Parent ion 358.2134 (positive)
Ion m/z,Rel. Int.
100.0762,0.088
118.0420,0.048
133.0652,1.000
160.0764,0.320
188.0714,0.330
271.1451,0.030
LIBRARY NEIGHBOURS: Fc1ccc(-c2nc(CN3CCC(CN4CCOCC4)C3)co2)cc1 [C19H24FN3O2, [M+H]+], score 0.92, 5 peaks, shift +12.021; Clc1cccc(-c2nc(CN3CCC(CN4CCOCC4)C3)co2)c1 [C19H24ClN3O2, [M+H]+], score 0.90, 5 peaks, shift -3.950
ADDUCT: [M+H]+
FORMULA: C20H27N3O3
GROUPS: methoxy; tertiary amine; benzene ring; morpholine; pyrrolidine
SMILES: COc1ccc(-c2nc(CN3CCC(CN4CCOCC4)C3)co2)cc1
INSTRUMENT: Bruker timsTOF Pro 2
COLLISION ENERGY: 40 eV
CCS: 184.2
